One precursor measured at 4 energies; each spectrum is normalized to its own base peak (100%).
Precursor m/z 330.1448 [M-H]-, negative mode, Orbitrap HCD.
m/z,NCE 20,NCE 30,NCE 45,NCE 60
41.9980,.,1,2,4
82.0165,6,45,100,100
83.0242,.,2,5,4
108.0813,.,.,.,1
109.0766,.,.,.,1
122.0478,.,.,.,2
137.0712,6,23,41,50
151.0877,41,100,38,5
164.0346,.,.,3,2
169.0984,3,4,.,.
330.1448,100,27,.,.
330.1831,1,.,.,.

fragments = 151.0877 C8H11N2O-
formula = C17H21N3O4
smiles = COc1cc(NC(=O)Cn2cnc(C(C)C)cc2=O)cc(OC)c1
